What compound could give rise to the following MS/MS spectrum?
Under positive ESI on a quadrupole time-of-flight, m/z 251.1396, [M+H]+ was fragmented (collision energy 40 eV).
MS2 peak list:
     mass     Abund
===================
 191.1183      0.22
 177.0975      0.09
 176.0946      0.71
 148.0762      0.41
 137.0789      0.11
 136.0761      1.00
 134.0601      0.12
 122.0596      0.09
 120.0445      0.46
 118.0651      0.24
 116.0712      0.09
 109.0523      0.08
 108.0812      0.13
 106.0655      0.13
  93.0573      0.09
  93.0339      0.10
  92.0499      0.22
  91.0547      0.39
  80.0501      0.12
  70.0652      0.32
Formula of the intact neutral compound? C13H18N2O3
Inferred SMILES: COC(=O)CN1CCN(c2ccccc2O)CC1
Record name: methyl 2-[4-(2-hydroxyphenyl)piperazin-1-yl]acetate
